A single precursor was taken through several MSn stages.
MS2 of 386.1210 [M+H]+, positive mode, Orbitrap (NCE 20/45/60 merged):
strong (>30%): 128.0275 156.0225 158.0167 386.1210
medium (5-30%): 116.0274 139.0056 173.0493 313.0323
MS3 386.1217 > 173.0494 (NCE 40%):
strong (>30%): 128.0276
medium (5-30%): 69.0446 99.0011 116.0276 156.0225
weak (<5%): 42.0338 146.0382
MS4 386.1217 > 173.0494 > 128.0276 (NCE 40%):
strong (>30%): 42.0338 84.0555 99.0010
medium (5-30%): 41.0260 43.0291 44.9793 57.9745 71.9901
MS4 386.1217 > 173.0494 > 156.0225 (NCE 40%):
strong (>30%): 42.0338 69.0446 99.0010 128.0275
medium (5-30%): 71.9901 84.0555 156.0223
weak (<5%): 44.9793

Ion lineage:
C16H22ClFN5OS+ -(C11H13ClFN)-> C5H9N4OS+ -(CH3NO)-> C4H6N3S+
C16H22ClFN5OS+ -(C11H13ClFN)-> C5H9N4OS+ -(H3N)-> C5H6N3OS+
Formula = C16H21ClFN5OS
Smiles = Cc1nnc(SCC(=O)NC(C)(C)C)n1NCc1c(F)cccc1Cl
